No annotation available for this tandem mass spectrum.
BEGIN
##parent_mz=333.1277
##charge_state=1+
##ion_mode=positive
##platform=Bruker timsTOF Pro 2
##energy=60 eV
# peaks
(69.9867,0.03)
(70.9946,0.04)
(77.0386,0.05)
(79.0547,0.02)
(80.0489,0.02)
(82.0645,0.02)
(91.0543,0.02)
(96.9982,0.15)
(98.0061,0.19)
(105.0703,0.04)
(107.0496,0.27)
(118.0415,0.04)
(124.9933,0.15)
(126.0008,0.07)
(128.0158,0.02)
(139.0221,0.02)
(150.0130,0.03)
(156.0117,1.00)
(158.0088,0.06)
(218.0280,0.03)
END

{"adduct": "[M+H]+", "formula": "C17H20N2O3S", "smiles": "COCc1nc(C(=O)N2CCC(Oc3ccccc3)CC2)cs1"}
